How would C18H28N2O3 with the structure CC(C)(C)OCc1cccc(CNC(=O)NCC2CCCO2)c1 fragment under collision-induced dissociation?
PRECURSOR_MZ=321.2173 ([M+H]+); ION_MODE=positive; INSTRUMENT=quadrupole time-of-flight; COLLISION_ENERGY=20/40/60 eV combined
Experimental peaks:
strong (>30%): 85.065 [C5H9O+] 102.092 [C5H12NO+] 247.145 [C14H19N2O2+] 265.155 [C14H21N2O3+]
medium (5-30%): 67.055 [C5H7+] 84.081 [C5H10N+] 91.055 [C7H7+] 100.076 [C5H10NO+] 105.070 [C8H9+] 120.081 [C8H10N+] 121.065 [C8H9O+] 146.060 [C9H8NO+] 177.128 [C12H17O+]
weak (<5%): 77.039 [C6H5+] 82.065 [C5H8N+] 103.055 [C8H7+]
CCS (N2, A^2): 179.2
